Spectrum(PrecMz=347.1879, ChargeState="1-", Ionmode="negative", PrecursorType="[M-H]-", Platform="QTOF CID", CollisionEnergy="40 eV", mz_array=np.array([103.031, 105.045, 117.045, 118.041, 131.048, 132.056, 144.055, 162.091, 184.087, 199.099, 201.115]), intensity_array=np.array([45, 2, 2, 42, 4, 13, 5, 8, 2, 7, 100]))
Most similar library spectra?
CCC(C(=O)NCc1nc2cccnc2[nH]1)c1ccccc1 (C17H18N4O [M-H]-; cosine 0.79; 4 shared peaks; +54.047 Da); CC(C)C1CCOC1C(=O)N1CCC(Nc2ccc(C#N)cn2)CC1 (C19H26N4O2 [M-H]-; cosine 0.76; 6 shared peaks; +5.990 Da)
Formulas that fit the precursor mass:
C21H24N4O (+0.5 ppm), C10H27ClF2N8O (-3.6 ppm), C18H30F2O2S (+4.9 ppm), C21H29FOS (+8.2 ppm), C11H27F3N6OS (+9.4 ppm); 35 CHNOPSFCl formulas within 10 ppm
Formula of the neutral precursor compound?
C21H24N4O
Assign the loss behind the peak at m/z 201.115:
C10H10O
Give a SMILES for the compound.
N#Cc1ccc(NCC2CCCN2C(=O)CCCc2ccccc2)cn1
